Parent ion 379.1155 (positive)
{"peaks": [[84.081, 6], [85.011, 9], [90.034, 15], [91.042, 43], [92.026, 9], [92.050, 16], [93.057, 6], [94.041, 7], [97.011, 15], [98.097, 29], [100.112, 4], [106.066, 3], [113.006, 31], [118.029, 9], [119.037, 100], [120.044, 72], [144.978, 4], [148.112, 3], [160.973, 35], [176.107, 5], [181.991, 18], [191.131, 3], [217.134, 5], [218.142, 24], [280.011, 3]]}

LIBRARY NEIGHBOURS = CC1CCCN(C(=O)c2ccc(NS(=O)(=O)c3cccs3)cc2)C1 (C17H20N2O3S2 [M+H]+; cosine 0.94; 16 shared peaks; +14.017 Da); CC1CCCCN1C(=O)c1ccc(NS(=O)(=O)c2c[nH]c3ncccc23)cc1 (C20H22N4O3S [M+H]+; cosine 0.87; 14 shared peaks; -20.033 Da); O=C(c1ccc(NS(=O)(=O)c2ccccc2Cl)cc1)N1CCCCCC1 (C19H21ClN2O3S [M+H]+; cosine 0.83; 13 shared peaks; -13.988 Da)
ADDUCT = [M+H]+
NEUTRAL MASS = 378.1072
FORMULA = C18H22N2O3S2
FRAGMENTS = 218.142 C13H18N2O+; 181.991 C7H4NO3S+; 160.973 C5H5O2S2+; 120.044 C7H6NO+; 119.037 C7H5NO+; 98.097 C6H12N+; 92.050 C6H6N+; 91.042 C6H5N+
GROUPS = amide; aniline nitrogen; sulfonamide; benzene ring; piperidine; thiophene
SMILES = C1CN(C(=O)c2ccc(NS(=O)(=O)c3ccc(C)s3)cc2)CCC1C
INSTRUMENT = Bruker timsTOF Pro 2
COLLISION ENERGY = 60 eV
CCS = 196.2
